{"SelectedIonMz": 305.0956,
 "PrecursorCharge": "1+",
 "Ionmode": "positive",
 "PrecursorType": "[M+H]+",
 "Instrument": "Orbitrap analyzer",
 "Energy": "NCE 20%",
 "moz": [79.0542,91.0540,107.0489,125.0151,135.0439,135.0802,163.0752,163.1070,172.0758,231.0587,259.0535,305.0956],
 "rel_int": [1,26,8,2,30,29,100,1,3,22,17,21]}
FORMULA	C15H16N2O3S
NAME	ETHYL 2-[(4-HYDROXY-6-METHYLPYRIMIDIN-2-YL)SULFANYL]-2-PHENYLACETATE
SMILES	CCOC(=O)C(Sc1nc(=O)cc(C)[nH]1)c1ccccc1
